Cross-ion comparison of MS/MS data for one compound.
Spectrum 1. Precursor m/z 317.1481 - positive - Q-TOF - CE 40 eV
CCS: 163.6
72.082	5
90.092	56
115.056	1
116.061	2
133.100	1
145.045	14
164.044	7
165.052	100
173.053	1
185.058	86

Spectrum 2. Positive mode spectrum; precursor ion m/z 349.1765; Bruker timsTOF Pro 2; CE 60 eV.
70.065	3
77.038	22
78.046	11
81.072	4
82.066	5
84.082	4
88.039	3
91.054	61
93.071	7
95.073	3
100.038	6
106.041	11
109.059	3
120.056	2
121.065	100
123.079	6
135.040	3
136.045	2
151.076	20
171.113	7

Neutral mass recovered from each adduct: 348.1670 from 317.1481 as [M+H-CH3OH]+; 348.1692 from 349.1765 as [M+H]+.
Molecular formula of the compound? C18H24N2O5. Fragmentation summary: from the [M+H]+ precursor, 151.076 C9H11O2+, 121.065 C8H9O+, 91.054 C7H7+, 78.046 C6H6+, 77.038 C6H5+. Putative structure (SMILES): COc1ccc(OC)c(CC(=O)N2CCC(CN3CCOC3=O)C2)c1.
